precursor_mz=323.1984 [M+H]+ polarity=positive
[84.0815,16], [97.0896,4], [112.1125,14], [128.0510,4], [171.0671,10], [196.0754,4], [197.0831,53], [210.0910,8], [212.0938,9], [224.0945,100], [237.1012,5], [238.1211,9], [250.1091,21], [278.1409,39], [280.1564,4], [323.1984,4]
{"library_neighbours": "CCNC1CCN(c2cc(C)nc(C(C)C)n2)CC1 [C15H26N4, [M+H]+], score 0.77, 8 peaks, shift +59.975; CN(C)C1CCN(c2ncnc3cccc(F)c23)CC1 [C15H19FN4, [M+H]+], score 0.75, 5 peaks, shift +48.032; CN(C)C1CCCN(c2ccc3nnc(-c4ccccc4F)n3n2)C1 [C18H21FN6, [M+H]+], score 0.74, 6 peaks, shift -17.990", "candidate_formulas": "C18H22N6 (+1.6 ppm), C17H26F4O (-2.7 ppm), C14H30N2O4S (-4.7 ppm), C17H26N2O4 (+5.8 ppm), C14H28ClFN4O (-7.6 ppm); 24 CHNOPSFCl formulas within 10 ppm", "formula": "C18H22N6", "fragments": "278.1409 C16H16N5+; 250.1091 C14H12N5+; 224.0945 C12H10N5+; 197.0831 C11H9N4+; 84.0815 C5H10N+", "smiles": "CN(C)CC1CCCN1c1cc(-c2ccccc2)nc2ncnn12", "instrument": "Bruker timsTOF Pro 2", "collision_energy": "40 eV", "ccs": "175.4"}
